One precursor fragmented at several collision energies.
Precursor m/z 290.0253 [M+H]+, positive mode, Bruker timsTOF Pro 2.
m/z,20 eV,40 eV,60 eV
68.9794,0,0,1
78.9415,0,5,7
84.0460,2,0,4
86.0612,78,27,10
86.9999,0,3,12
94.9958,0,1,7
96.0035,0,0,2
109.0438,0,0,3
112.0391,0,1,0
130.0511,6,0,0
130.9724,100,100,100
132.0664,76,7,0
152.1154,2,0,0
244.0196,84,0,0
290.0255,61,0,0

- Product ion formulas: 244.0196 C10H11ClNO2S+, 132.0664 C5H10NO3+, 130.9724 C5H4ClS+, 86.0612 C4H8NO+
- MolecularFormula: C11H12ClNO4S
- SMILES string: O=C(O)C1CN(C(=O)Cc2ccc(Cl)s2)CCO1
- What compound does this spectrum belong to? 4-[2-(5-chlorothiophen-2-yl)acetyl]morpholine-2-carboxylic acid
